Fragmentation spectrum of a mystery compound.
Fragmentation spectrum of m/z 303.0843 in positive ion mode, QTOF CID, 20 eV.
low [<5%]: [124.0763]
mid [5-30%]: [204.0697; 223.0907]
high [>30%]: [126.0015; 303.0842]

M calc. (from [M+H]+): 303.0843 - 1.0073 = 302.0770 Da
10 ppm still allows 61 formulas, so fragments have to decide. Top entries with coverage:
C9H19FN2O4S2 0.0 ppm, 100%
C12H18N2O3S2 +3.8 ppm, 100%
C7H10F4N6O3 +6.5 ppm, 100%
NOTE: C12H18N2O3S2 and C7H10F4N6O3 tie on coverage -> reporting C12H18N2O3S2 (+3.8 ppm, RDBE 5)
Subformula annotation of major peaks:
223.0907 C11H15N2OS+, loss of CH4O2S
204.0697 C8H14NO3S+, loss of C4H5NS
126.0015 C5H4NOS+, loss of C7H15NO2S
Substructure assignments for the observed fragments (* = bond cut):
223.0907 *C1CCCCN(C(=O)c2scnc2C)C1
204.0697 *C(=O)N1CCCCC(S(C)(=O)=O)C1
126.0015 *C(=O)c1scnc1C
With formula C12H18N2O3S2, the structure that explains the spectrum is Cc1ncsc1C(=O)N1CCCCC(S(C)(=O)=O)C1.
